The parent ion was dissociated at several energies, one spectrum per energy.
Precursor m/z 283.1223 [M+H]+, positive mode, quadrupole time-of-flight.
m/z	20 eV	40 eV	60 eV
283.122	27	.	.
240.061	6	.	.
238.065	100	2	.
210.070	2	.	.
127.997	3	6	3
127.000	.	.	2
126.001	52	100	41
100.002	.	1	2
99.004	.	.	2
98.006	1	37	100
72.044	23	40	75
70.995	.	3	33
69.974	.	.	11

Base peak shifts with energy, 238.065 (C10H12N3O2S+) first, then 98.006 (C4H4NS+) at the top of the ramp.
Label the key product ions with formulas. 238.065 C10H12N3O2S+; 126.001 C5H4NOS+; 98.006 C4H4NS+; 72.044 C3H6NO+. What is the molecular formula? C12H18N4O2S. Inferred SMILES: Cc1cc(C(=O)N2CCN(C(=O)N(C)C)CC2)ns1.
